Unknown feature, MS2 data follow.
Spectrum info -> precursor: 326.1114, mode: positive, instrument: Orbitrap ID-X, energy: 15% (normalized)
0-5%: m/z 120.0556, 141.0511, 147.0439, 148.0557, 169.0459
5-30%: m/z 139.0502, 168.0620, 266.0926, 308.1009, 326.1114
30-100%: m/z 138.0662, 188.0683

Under [M+H]+, neutral M equals 326.1114 - 1.0073 = 325.1041 Da.
Of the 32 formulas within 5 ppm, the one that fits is C15H14F3N3O2 (+1.0 ppm, RDBE 9).
Fragments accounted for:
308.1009 C15H13F3N3O+, loss of water (H2O)
266.0926 C15H12N3O2+, loss of F3H3
188.0683 C9H9F3N+, loss of C6H6N2O2
169.0459 C9H7F2O+, loss of C6H8FN3O
168.0620 C9H8F2N+, loss of C6H7FN2O2
141.0511 C8H7F2+, loss of C7H8FN3O2
138.0662 C6H8N3O+, loss of C9H7F3O
Fragments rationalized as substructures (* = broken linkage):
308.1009 *CC(NC(=O)c1cnc(C)cn1)c1ccccc1C(F)(F)F
188.0683 *CC(N*)c1ccccc1C(F)(F)F
138.0662 *NC(=O)c1cnc(C)cn1
The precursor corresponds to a C15H14F3N3O2 species with structure Cc1cnc(C(=O)NC(CO)c2ccccc2C(F)(F)F)cn1.
Spatial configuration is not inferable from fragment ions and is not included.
